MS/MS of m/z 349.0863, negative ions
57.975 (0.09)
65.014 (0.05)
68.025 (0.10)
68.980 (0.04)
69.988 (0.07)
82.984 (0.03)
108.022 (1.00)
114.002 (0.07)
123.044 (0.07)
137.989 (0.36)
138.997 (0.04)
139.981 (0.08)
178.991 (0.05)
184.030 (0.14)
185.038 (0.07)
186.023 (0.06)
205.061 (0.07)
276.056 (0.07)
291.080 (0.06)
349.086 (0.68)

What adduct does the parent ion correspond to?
[M-H]-
Give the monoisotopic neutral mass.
350.0936
Which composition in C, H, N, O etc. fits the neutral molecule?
C16H18N2O5S
Best-matching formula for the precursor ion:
C16H17N2O5S-
Which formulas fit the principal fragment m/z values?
139.981 C5H2NO2S-; 137.989 C5H2N2OS-; 108.022 C6H4O2-
Count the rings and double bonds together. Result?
9
Putative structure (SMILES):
CCOC(=O)Cc1csc(NC(=O)COc2ccc(OC)cc2)n1
MS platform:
Orbitrap ID-X, MSn scans merged into one pseudo-MS2
Which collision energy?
merged NCE 20/30/40/45/60
